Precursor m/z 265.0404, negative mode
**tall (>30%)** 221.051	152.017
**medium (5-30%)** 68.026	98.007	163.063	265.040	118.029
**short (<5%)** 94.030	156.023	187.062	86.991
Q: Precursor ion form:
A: [M-H]-
Q: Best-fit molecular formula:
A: C10H10N4O3S
Q: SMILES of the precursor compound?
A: O=C(CCn1cncn1)Nc1cc(C(=O)O)cs1
Q: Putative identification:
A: 5-[3-(1H-1,2,4-triazol-1-yl)propanamido]thiophene-3-carboxylic acid
Q: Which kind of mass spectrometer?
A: Bruker timsTOF Pro 2
Q: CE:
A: 20 eV
Q: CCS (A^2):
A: 156.9
